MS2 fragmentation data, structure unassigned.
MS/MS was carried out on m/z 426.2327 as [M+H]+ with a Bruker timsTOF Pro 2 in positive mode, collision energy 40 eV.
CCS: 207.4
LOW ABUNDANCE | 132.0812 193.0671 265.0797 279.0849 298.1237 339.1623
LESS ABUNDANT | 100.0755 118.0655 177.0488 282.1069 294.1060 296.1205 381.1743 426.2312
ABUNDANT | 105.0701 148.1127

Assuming [M+H]+, subtracting the adduct gives 426.2327 - 1.0073 = 425.2254 Da for the neutral.
Formula: C23H31N5OS, +1.2 ppm, RDBE 11 (one of 74 candidates at 10 ppm).
Major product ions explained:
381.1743 C21H25N4OS+, loss of dimethylamine or ethylamine (C2H7N)
296.1205 C17H18N3S+, loss of C6H14N2O
294.1060 C17H16N3S+, loss of C6H16N2O
282.1069 C16H16N3S+, loss of C7H16N2O
177.0488 C9H9N2S+, loss of C14H23N3O
148.1127 C10H14N+, loss of C13H18N4OS
118.0655 C8H8N+, loss of C15H24N4OS
105.0701 C8H9+, loss of C15H23N5OS
100.0755 C5H10NO+, loss of C18H22N4S; methylene-morpholinium
Likely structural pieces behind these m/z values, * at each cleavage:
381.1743 *Cc1ccccc1CNc1nc(CN2CCOCC2)nc2sc(C)c(C)c12
296.1205 *Cc1nc(NCc2ccccc2C*)c2c(C)c(C)sc2n1
294.1060 *Cc1nc(NCc2ccccc2C*)c2c(C)c(C)sc2n1
177.0488 *Cc1nc(*)c2c(C)c(C)sc2n1
These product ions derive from Cc1sc2nc(CN3CCOCC3)nc(NCc3ccccc3CN(C)C)c2c1C, molecular formula C23H31N5OS.
